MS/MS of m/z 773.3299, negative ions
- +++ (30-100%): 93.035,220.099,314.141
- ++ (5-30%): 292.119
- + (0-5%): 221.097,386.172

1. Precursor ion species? [2M-H]-
2. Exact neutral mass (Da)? 387.1682
3. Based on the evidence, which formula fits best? C21H25NO6
4. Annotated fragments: 314.141 C18H20NO4-, 292.119 C15H18NO5-, 220.099 C12H14NO3-, 93.035 C6H5O-
5. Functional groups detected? carboxylic acid; amide; benzene ring; furan
6. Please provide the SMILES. Cc1oc(C(=O)N(CCC(=O)O)C2CCOCC2)cc1COc1ccccc1
7. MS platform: Bruker timsTOF Pro 2
8. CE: 60 eV
9. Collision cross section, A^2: 278.6
